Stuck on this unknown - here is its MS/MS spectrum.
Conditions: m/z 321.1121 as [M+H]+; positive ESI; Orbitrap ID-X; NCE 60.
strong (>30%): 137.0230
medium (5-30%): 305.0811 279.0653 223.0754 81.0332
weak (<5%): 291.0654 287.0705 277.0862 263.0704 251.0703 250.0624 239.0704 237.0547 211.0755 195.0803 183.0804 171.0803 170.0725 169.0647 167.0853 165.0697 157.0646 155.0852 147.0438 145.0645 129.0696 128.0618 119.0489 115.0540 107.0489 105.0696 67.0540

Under [M+H]+, neutral M equals 321.1121 - 1.0073 = 320.1048 Da.
Tolerance 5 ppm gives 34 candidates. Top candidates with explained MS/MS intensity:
C20H16O4 -0.1 ppm, 99%
C11H18FN4O4P -0.5 ppm, 97%
C18H18F2OS +0.6 ppm, 95%
C10H14F2N6O4 +1.1 ppm, 99%
Result: C20H16O4 (-0.1 ppm, RDBE 13). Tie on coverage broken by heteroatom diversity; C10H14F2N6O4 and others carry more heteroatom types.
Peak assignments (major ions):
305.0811 C19H13O4+, loss of CH4
279.0653 C17H11O4+, loss of C3H6
251.0703 C16H11O3+, loss of C4H6O
239.0704 C15H11O3+, loss of C5H6O
81.0332 C5H5O+, loss of C15H12O3
Taken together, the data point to Corylin (C20H16O4; c1(=O)c(-c2ccc3c(c2)C=CC(C)(C)O3)coc2cc(O)ccc12).
NP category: Shikimates and Phenylpropanoids / Isoflavonoids / Isoflavones
